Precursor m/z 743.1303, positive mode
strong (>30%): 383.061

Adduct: [2M+Na]+
Formula: C13H14F2N4O4S
Instrument: Bruker timsTOF Pro 2
Collision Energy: 20 eV
Ccs: 258.4
